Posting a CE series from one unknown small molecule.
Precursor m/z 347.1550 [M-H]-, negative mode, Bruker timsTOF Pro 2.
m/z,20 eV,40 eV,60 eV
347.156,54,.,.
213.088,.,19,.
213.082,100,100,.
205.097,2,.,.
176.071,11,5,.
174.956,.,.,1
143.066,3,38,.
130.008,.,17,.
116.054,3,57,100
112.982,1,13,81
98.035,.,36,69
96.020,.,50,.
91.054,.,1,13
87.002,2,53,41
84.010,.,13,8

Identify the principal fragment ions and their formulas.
213.082 C8H13N4OS-; 176.071 C10H10NO2-; 143.066 C6H11N2S-; 91.054 C7H7-; 87.002 C2H3N2S-; 84.010 C3H2NO2-
Proposed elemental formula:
C17H24N4O2S
Which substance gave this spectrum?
3-[(5-tert-butyl-1,3,4-thiadiazol-2-yl)methyl]-1-(1-hydroxy-3-phenylpropan-2-yl)urea
Report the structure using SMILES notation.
CC(C)(C)c1nnc(CNC(=O)NC(CO)Cc2ccccc2)s1
